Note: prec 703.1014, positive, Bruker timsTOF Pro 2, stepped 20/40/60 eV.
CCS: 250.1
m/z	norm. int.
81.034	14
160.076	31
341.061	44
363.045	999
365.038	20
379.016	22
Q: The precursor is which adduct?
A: [2M+Na]+
Q: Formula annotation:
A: C14H16N2O4S2
Q: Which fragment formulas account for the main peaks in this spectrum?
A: 363.045 C14H16N2NaO4S2+
Q: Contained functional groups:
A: amide; sulfonamide; pyrrolidine; furan; thiophene
Q: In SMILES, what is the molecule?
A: O=C(NCc1ccoc1)c1sccc1S(=O)(=O)N1CCCC1
